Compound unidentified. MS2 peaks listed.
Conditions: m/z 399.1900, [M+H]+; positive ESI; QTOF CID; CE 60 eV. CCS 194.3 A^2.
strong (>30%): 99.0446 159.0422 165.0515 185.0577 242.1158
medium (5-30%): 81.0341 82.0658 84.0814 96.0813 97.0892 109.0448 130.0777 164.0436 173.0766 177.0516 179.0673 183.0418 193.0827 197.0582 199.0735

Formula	C20H25F3N2O3
Smiles	CN1CCCC(CNC(=O)C2(C(=O)O)CCC2)C1c1ccc(C(F)(F)F)cc1
